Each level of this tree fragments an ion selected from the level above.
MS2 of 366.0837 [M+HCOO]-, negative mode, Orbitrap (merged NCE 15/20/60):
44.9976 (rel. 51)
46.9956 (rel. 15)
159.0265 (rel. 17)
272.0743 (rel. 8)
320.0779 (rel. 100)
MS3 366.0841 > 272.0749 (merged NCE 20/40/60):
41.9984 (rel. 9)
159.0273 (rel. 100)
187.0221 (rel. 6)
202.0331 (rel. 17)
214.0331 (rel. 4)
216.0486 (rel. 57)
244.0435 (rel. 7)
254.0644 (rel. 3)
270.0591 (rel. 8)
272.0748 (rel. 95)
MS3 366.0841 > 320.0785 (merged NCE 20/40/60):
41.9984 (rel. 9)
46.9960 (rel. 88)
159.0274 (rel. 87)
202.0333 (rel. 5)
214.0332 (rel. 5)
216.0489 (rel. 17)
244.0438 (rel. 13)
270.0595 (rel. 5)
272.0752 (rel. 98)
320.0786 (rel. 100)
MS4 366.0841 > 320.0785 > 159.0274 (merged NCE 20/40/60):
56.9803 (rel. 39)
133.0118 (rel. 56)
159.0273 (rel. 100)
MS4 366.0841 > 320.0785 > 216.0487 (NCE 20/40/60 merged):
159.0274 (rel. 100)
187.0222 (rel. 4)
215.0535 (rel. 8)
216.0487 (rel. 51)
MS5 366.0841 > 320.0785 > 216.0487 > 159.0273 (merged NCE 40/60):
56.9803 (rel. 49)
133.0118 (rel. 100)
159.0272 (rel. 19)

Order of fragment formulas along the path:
C17H20NO4S2- -(C2H6O2S)-> C15H14NO2S-
C17H20NO4S2- -(CH2O2)-> C16H18NO2S2- -(C6H11NO2S)-> C10H7S-
C17H20NO4S2- -(CH2O2)-> C16H18NO2S2- -(C4H8OS)-> C12H10NOS- -(C2H3NO)-> C10H7S-
formula	C16H19NO2S2
smiles	CSCCC(O)CNC(=O)c1ccc(-c2ccsc2)cc1
